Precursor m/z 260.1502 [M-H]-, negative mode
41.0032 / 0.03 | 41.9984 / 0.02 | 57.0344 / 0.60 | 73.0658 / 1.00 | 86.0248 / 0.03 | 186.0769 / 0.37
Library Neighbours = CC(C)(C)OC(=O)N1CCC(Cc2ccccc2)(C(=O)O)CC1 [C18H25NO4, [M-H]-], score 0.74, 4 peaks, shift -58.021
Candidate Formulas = C12H23NO5 (-0.6 ppm), C8H19F4N5 (-0.7 ppm), C13H27NS2 (-3.9 ppm), C13H24FNOS (+4.6 ppm)
Formula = C12H23NO5
Name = Boc-Ser(tBu)-OH
Smiles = CC(C)(C)OCC(NC(=O)OC(C)(C)C)C(=O)O
Instrument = Orbitrap ID-X, MSn scans merged into one pseudo-MS2
Collision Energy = stepped or merged NCE 15/20/40/60
